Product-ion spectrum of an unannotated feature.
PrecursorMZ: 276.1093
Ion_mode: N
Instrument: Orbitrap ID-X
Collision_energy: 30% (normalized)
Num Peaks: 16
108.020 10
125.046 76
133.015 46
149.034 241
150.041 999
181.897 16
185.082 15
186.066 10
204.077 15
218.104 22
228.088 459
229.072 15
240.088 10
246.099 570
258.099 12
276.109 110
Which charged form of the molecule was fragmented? [M-H]-
Enter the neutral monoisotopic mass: 277.1175
Formula, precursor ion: C12H14N5O3-
Which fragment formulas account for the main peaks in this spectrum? 246.099 C11H12N5O2-; 228.088 C11H10N5O-; 150.041 C5H4N5O-; 149.034 C5H3N5O-; 133.015 C5HN4O-
What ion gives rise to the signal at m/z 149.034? C5H3N5O-
Losses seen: CH2O (formaldehyde) to 246.099
Formula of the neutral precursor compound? C12H15N5O3
What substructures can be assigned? alcohol; aniline nitrogen; imidazole; pyrimidine
Molecular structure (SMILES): C=C1C(CO)C(O)CC1n1cnc2c(=O)nc(N)[nH]c21
Known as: Entecavir
